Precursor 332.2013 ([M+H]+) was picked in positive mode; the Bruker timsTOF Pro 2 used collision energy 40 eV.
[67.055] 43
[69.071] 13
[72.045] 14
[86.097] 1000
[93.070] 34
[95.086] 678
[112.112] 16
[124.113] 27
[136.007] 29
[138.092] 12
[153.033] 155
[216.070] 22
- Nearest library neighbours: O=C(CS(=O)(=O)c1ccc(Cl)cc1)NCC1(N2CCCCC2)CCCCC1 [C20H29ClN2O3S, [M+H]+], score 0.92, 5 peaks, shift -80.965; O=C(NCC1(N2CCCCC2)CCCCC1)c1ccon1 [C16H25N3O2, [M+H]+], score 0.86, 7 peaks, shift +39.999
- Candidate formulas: C10H24F3N7O2 (-1.0 ppm), C15H29N3O3S (+3.2 ppm), C12H25N7O4 (-8.4 ppm); 22 CHNOPSFCl formulas within 10 ppm
- MolecularFormula: C15H29N3O3S
- Annotate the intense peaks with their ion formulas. 95.086 C7H11+; 93.070 C7H9+; 86.097 C5H12N+; 67.055 C5H7+
- In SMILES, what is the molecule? CNS(=O)(=O)CC(=O)NCC1(N2CCCCC2)CCCCC1
- Compound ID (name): 2-(methylsulfamoyl)-N-{[1-(piperidin-1-yl)cyclohexyl]methyl}acetamide
